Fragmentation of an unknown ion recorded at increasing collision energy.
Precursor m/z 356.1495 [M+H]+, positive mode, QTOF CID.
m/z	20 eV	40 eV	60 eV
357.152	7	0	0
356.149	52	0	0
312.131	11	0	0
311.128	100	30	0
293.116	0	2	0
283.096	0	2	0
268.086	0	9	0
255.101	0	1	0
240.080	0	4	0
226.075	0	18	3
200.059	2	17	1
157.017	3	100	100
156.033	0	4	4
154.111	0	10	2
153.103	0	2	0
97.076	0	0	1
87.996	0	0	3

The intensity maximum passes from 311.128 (C14H20ClN4O2+) at low energy to 157.017 (C6H6ClN2O+) at high energy.
Fragments: 311.128 C14H20ClN4O2+, 226.075 C10H13ClN3O+, 200.059 C8H11ClN3O+, 157.017 C6H6ClN2O+
Formula: C15H22ClN5O3
Smiles: Cc1c(Cl)c(C(=O)N2CCN(C3(C(N)=O)CCOC3)CC2)nn1C
